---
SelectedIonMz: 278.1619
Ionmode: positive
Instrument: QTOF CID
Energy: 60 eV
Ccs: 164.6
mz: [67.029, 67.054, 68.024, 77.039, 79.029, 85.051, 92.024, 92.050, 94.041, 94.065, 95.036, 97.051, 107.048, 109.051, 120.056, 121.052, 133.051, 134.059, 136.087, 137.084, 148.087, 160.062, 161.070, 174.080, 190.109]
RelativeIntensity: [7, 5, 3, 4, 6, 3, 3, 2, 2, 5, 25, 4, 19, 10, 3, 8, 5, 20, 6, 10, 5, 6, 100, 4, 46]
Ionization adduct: [M+H]+
Mass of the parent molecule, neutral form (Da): 277.1539
Any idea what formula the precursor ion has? C13H20N5O2+
Identify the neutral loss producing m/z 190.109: C4H8O2
Molecular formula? C13H19N5O2
What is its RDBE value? 7
Structure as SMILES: CCCc1cc(N(CCC)CC(=O)O)n2ncnc2n1
